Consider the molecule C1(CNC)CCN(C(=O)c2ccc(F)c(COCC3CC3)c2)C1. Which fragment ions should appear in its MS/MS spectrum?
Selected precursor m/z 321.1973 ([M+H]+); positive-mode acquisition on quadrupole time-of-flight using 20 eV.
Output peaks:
137.0406; 6,
206.0986; 13,
207.0830; 40,
249.1403; 6,
267.1508; 35,
303.1874; 2,
321.1985; 100
Collision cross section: 183.7
